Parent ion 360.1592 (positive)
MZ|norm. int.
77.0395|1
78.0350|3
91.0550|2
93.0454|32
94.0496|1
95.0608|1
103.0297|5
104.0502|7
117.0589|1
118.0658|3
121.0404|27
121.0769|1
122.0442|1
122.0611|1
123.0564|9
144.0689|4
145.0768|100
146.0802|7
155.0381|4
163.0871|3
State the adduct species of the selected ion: [M+H]+. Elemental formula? C18H22ClN5O. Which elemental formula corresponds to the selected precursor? C18H23ClN5O+. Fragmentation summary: 145.0768 C9H9N2+, 121.0404 C6H5N2O+, 93.0454 C5H5N2+. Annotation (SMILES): N1(c2ccc(Cl)cn2)CCN(C(=O)c2cccnc2NC(C)C)CC1. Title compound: 3-[4-(5-chloropyridin-2-yl)piperazine-1-carbonyl]-N-(propan-2-yl)pyridin-2-amine. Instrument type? Bruker timsTOF Pro 2. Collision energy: 60 eV. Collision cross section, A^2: 184.5.
